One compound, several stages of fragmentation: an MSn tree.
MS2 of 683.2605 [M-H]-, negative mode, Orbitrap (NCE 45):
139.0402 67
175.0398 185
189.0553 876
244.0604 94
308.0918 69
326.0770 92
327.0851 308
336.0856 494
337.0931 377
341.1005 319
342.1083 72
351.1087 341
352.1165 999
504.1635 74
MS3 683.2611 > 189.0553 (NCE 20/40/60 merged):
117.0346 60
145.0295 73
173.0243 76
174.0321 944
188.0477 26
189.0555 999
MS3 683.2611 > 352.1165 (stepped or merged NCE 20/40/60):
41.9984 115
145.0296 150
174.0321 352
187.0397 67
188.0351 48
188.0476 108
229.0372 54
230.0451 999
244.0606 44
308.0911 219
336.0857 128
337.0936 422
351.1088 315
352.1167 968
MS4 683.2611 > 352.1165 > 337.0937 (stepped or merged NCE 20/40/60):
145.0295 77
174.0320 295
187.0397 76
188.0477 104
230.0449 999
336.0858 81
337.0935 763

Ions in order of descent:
C38H39N2O10- -(C27H30N2O7)-> C11H9O3-
Suggest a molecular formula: C38H40N2O10. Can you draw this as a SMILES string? COc1cc(C2c3c(cc(OC)c(O)c3OC)C=C(C(=O)NCCc3ccc(O)cc3)C2C(=O)NCCc2ccc(O)cc2)cc(OC)c1O. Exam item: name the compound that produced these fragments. C38H40N2O10.
